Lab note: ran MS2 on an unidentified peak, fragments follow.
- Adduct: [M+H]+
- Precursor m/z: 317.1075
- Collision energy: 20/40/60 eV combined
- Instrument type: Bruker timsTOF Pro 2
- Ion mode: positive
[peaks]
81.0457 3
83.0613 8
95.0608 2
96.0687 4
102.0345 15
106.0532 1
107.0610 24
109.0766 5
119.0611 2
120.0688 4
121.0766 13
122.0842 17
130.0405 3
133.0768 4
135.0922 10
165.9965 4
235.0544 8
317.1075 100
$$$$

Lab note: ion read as [M+H]+, so M = 317.1075 - 1.0073 = 316.1002 Da.
Accurate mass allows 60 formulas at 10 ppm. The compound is C15H16N4O2S (+2.6 ppm, 10 rings plus double bonds).
Assigned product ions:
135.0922 C8H11N2+, loss of C7H6N2O2S
122.0842 C7H10N2+, loss of C8H7N2O2S
121.0766 C7H9N2+, loss of C8H8N2O2S
107.0610 C6H7N2+, loss of C9H10N2O2S
102.0345 C7H4N+, loss of C8H13N3O2S
Portions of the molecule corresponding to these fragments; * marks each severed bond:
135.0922 *CCCC(*)c1nccn1C
122.0842 *CCC(*)c1nccn1C
121.0766 *CCC(*)c1nccn1C
107.0610 *CC(*)c1nccn1C
The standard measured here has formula C15H16N4O2S and structure c1(S(=O)(=O)N2CCCC2c2nccn2C)cccc(C#N)c1.
